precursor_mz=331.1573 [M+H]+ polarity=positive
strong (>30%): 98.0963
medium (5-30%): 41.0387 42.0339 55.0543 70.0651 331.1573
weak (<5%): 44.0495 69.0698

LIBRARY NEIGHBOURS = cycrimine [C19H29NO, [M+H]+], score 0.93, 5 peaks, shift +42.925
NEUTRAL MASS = 330.1499
FORMULA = C19H23ClN2O
CLASS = Pyrroles / Substituted pyrroles
SMILES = Cc1cc(C(=O)CN2CCCCC2)c(C)n1-c1ccc(Cl)cc1
INSTRUMENT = Orbitrap ID-X, MSn scans merged into one pseudo-MS2
COLLISION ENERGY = merged NCE 20/30/40/60
